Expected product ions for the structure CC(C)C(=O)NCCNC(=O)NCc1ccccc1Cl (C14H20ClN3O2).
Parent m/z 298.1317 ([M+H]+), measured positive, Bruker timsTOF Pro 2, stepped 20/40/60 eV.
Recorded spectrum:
tall (over 30%): m/z 87.0563 [C3H7N2O+] 114.0920 [C6H12NO+] 125.0162 [C7H6Cl+] 142.0423 [C7H9ClN+]
medium (5 to 30%): m/z 131.1184 [C6H15N2O+] 157.0976 [C7H13N2O2+]
short (up to 5%): m/z 89.0394 [C7H5+] 99.0005 211.0644 [C10H12ClN2O+]
CCS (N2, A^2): 172.5
